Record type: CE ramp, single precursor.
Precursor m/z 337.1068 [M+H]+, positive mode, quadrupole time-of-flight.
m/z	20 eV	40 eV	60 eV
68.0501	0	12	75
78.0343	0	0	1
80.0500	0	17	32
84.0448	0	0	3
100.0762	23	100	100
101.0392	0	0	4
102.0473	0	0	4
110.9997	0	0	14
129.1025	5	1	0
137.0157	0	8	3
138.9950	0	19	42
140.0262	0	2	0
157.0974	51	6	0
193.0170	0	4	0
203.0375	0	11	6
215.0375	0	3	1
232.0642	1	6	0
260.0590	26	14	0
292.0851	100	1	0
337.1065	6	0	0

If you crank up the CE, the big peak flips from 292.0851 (C14H15ClN3O2+) to 100.0762 (C5H10NO+).
Fragments: 292.0851 C14H15ClN3O2+, 260.0590 C13H11ClN3O+, 157.0974 C7H13N2O2+, 110.9997 C6H4Cl+, 100.0762 C5H10NO+, 80.0500 C5H6N+, 68.0501 C4H6N+
Formula: C15H17ClN4O3
Smiles: COC1CC(C(N)=O)N(Cc2nnc(-c3ccccc3Cl)o2)C1
